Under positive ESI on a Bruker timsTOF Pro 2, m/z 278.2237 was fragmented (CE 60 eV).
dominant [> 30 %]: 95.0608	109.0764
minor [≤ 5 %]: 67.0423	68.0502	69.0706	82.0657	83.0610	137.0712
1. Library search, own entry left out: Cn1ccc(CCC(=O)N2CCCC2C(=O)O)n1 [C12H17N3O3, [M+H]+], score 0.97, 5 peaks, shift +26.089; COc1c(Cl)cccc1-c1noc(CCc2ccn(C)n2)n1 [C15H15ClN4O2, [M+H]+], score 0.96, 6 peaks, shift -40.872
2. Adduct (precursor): [M+H]+
3. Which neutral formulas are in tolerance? C13H28FN3O2 (-0.5 ppm), C14H32NO2P (-2.3 ppm), C16H27N3O (+3.6 ppm), C13H31N3OS (-8.5 ppm); 6 CHNOPSFCl formulas within 10 ppm
4. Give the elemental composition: C16H27N3O
5. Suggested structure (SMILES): CC(C1CCCCC1)N(C)C(=O)CCc1ccn(C)n1
6. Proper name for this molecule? N-[(1S)-1-cyclohexylethyl]-N-methyl-3-(1-methyl-1H-pyrazol-3-yl)propanamide
